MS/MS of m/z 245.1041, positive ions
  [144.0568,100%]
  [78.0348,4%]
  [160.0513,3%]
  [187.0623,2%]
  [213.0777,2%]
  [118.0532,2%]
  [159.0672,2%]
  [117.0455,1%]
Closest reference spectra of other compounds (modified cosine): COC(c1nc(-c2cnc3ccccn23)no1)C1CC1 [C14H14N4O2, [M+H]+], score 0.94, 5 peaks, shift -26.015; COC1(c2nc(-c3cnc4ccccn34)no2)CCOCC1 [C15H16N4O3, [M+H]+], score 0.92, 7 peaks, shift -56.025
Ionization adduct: [M+H]+
Calculate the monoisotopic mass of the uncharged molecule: 244.0960
Formula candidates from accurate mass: C9H13FN4O3 (-1.4 ppm), C12H12N4O2 (+3.3 ppm), C7H13ClN8 (+6.8 ppm); 16 CHNOPSFCl formulas within 10 ppm
Which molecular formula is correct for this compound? C12H12N4O2
Canonical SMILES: COC(C)c1nc(-c2cnc3ccccn23)no1
MS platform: Bruker timsTOF Pro 2
Energy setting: 40 eV
CCS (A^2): 155.2
